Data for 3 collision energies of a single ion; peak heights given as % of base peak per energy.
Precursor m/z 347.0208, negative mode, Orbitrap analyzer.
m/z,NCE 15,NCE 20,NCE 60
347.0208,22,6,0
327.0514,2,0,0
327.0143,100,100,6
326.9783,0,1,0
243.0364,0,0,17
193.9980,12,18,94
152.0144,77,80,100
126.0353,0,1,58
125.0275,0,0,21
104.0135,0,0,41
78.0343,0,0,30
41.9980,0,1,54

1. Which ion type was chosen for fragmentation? [M-H]-
2. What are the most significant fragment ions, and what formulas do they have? 327.0143 C14H7ClF3N2O2-; 193.9980 C7H4ClF3N-; 78.0343 C5H4N-; 41.9980 CNO-
3. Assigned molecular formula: C14H9ClF4N2O2
4. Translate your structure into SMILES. Oc1ccc(NC(=O)Nc2ccc(Cl)c(C(F)(F)F)c2)c(F)c1
